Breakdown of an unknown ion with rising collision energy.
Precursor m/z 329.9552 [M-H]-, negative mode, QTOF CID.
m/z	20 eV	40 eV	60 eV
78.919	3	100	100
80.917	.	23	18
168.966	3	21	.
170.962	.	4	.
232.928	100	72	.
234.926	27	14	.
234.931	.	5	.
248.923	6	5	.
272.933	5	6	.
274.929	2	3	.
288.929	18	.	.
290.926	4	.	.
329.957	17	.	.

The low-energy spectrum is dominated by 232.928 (C7H6BrO2S-), the high-energy spectrum by 78.919 (Br-).
Note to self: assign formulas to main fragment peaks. 232.928 C7H6BrO2S-, 168.966 C7H6Br-, 78.919 Br-. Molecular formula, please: C10H10BrN3O3S. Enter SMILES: c1(S(=O)(=O)Nc2nonc2C)cc(Br)ccc1C.
